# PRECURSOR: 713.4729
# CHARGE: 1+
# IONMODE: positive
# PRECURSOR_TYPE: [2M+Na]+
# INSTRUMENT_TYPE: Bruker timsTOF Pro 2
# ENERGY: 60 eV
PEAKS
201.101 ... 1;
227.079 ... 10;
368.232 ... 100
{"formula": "C20H31N3O2", "precursor_ion": "C40H62N6NaO4+", "smiles": "CC(=O)Nc1ccc(CCNC(=O)NC2CCC(C)(C)CC2C)cc1"}
